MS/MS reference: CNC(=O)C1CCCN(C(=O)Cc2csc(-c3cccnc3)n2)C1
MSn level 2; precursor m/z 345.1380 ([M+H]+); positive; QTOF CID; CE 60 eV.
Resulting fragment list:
# MZ	Abund
203.028	35
175.033	98
148.023	4
143.120	3
131.061	14
125.108	4
123.091	4
114.092	28
112.076	42
111.092	19
105.046	16
100.077	3
97.078	7
96.069	11
94.067	2
84.082	100
83.062	2
82.067	5
81.047	2
70.996	29
Collision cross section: 179.0
